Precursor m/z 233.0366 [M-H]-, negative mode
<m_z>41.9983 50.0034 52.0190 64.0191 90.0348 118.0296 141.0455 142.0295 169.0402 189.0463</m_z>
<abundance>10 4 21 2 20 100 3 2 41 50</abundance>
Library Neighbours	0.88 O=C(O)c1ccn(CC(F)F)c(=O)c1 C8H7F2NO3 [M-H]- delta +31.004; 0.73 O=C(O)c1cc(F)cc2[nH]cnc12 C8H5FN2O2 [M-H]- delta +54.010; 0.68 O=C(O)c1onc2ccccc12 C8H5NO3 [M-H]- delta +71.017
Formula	C11H7FN2O3
Precursor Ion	C11H6FN2O3-
Fragments	189.0463 C10H6FN2O-; 169.0402 C10H5N2O-; 41.9983 CNO-
Diagnostic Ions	41.9983 = cyanate
Groups	carboxylic acid, benzene ring, aryl fluoride
Smiles	C(=O)(O)c1ccc(=O)n(-c2ccccc2F)n1
Name	1-(2-FLUOROPHENYL)-6-OXO-1,6-DIHYDROPYRIDAZINE-3-CARBOXYLIC ACID
Instrument	Orbitrap ID-X, MSn scans merged into one pseudo-MS2
Collision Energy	NCE 15/20/40/60 merged
